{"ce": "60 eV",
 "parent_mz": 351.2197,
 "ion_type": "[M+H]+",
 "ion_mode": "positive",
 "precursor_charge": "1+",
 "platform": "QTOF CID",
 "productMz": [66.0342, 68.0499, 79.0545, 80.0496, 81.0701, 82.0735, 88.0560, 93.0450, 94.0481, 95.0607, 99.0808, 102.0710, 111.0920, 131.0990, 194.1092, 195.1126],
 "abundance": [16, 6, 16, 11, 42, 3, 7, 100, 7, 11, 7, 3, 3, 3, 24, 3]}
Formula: C18H27FN4O2
Smiles: CN(CC1CC(F)CN1Cc1cncnc1)C(=O)C1(O)CCCCC1
